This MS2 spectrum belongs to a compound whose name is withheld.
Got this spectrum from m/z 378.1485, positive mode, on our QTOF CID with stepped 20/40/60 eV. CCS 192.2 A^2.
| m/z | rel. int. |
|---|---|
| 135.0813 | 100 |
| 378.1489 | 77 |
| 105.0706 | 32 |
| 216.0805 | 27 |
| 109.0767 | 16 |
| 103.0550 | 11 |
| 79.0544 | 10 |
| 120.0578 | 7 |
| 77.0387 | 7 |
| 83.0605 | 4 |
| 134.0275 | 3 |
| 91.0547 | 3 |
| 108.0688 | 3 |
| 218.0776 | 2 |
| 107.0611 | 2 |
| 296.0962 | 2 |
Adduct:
[M+H]+
Monoisotopic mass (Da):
377.1409
Which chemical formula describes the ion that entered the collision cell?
C18H24N3O4S+
Assign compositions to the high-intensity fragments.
135.0813 C9H11O+; 109.0767 C6H9N2+; 105.0706 C8H9+
Looking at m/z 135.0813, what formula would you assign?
C9H11O+
Loss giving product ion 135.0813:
C9H13N3O3S
Characteristic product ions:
91.0547 = benzyl/tropylium, 77.0387 = phenyl
Which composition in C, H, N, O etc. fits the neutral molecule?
C18H23N3O4S
Sum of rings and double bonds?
9
functional_groups:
amide; sulfone; methoxy; benzene ring; pyrazole
Which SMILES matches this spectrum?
C1C(c2cnn(C)c2)N(C(=O)C(C)c2cccc(OC)c2)CCS1(=O)=O
What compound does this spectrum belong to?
4-[2-(3-methoxyphenyl)propanoyl]-3-(1-methyl-1H-pyrazol-4-yl)-1lambda6-thiomorpholine-1,1-dione
